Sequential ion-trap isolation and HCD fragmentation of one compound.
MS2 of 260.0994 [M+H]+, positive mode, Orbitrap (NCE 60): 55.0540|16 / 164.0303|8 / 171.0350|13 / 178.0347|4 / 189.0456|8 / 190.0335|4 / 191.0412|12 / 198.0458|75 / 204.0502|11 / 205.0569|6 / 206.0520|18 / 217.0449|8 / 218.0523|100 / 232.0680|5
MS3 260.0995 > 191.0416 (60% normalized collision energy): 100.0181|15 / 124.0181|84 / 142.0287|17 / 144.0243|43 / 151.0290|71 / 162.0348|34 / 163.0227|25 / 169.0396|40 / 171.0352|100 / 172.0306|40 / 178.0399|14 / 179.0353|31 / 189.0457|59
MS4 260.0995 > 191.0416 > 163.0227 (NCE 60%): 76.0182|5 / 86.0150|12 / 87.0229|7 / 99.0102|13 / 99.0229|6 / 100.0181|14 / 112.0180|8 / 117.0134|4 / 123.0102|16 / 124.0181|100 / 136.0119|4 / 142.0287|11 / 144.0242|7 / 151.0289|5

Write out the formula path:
C14H12F2N3+ -(C4H7N)-> C10H5F2N2+ -(CH2N)-> C9H3F2N+
What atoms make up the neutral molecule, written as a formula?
C14H11F2N3
Please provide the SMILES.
N#Cc1cnc2c(F)cc(F)cc2c1N1CCCC1
